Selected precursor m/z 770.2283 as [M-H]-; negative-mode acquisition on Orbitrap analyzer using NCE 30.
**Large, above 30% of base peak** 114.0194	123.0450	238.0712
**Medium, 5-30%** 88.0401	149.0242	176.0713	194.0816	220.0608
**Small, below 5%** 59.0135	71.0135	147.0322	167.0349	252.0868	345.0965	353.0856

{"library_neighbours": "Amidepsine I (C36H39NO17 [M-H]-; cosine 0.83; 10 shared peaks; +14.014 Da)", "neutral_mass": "771.2374", "formula": "C37H41NO17", "fragments": "238.0712 C11H12NO5-; 220.0608 C11H10NO4-; 176.0713 C10H10NO2-; 123.0450 C7H7O2-; 114.0194 C4H4NO3-", "rdbe": "18", "smiles": "COc1cc(C)c(C(=O)Oc2cc(C)c(C(=O)Oc3cc(C)c(C(=O)NC(C)C(=O)O)c(O)c3)c(OC3OC(CO)C(O)C(O)C3OC(C)=O)c2)c(OC)c1", "name": "Amidepsine H"}
